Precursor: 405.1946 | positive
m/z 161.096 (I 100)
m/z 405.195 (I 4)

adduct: [M+H]+
candidate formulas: C20H28N4O3S (-2.2 ppm), C19H36Cl2F2S (-2.4 ppm), C18H33ClF3O2P (+3.6 ppm), C16H24N10OS (+4.4 ppm), C20H33FO3S2 (+4.5 ppm); 58 CHNOPSFCl formulas within 5 ppm
formula: C20H28N4O3S
smiles: Cn1cc(S(=O)(=O)N2CCCN(C(=O)c3ccc(C(C)(C)C)cc3)CC2)cn1
instrument: Orbitrap ID-X
collision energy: NCE 30%
